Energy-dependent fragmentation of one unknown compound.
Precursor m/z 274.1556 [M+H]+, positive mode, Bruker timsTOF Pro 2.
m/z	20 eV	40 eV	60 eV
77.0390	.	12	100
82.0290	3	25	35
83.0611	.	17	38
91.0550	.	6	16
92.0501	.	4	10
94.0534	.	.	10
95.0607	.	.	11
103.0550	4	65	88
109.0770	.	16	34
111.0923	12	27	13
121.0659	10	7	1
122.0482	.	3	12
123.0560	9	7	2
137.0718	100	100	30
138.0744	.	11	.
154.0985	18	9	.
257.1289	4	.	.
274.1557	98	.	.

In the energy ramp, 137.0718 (C7H9N2O+) starts as the base peak and 77.0390 (C6H5+) ends as it.
FORMULA: C15H19N3O2
SMILES: CCc1nn(C)cc1C(=O)NC(CO)c1ccccc1
